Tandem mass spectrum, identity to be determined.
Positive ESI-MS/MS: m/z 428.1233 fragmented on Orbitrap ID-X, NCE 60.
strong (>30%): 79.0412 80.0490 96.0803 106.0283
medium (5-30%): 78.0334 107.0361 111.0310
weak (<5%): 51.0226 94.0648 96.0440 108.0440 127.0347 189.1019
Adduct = [M+H]+
Precursor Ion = C19H21F3N3O3S+
Fragments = 107.0361 C6H5NO+; 106.0283 C6H4NO+; 96.0803 C6H10N+; 96.0440 C5H6NO+; 80.0490 C5H6N+; 79.0412 C5H5N+; 78.0334 C5H4N+; 51.0226 C4H3+
Formula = C19H20F3N3O3S
Smiles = N1(C(=O)c2ccncc2)CCC(CNS(=O)(=O)c2ccc(C(F)(F)F)cc2)CC1
